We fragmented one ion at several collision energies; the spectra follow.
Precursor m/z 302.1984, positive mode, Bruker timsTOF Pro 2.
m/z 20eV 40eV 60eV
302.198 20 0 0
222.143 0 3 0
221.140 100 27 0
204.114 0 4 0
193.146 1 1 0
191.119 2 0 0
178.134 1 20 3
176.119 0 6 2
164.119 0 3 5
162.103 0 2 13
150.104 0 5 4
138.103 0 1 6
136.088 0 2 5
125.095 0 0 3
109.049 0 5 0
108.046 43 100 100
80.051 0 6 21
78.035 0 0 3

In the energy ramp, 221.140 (C11H17N4O+) starts as the base peak and 108.046 (C6H6NO+) ends as it.
Give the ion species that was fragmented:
[M+H]+
Peak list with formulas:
221.140 C11H17N4O+; 178.134 C10H16N3+; 162.103 C9H12N3+; 108.046 C6H6NO+; 80.051 C5H6N+
Top-ranked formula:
C16H23N5O
SMILES:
CC(C)c1nc(C2CCCCN2C(=O)c2cccn2C)n[nH]1
